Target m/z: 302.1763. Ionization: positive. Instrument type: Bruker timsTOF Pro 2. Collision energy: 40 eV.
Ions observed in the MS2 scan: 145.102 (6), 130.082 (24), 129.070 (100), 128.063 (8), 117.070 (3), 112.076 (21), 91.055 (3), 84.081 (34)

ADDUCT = [M+H]+
NEUTRAL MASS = 301.1678
PRECURSOR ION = C18H24NO3+
FRAGMENTS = 145.102 C11H13+; 129.070 C10H9+; 128.063 C10H8+; 112.076 C6H10NO+; 84.081 C5H10N+
DIAGNOSTIC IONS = 91.055 = benzyl/tropylium
FORMULA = C18H23NO3
RDBE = 8
GROUPS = carboxylic acid; amide; benzene ring; pyrrolidine
SMILES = CC1(C(=O)O)CCN(C(=O)CC2CCc3ccccc3C2)C1
